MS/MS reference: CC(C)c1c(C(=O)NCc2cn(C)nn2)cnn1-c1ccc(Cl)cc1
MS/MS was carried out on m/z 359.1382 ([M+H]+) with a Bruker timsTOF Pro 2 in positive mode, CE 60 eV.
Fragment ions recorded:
111.000	18
138.012	21
142.063	21
150.011	14
156.077	14
169.076	32
177.029	14
178.042	18
183.092	21
197.071	55
203.037	40
205.028	22
211.087	32
231.032	100
247.063	22
